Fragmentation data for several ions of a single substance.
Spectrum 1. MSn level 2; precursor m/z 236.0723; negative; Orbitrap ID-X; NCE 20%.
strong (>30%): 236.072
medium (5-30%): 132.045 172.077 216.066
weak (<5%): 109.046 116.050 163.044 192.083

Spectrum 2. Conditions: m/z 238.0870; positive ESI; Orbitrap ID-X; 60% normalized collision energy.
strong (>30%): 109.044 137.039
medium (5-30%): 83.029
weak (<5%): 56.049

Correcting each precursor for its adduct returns 237.0796 from 236.0723 as [M-H]-; 237.0797 from 238.0870 as [M+H]+.
1. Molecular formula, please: C12H12FNO3
2. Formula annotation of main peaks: from the [M-H]- precursor, 216.066 C12H10NO3-; 172.077 C11H10NO-; 163.044 C9H6FNO-; 132.045 C8H6NO-; 109.046 C7H6F-
3. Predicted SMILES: Cc1ccc(F)c(C(=O)NC2(C(=O)O)CC2)c1
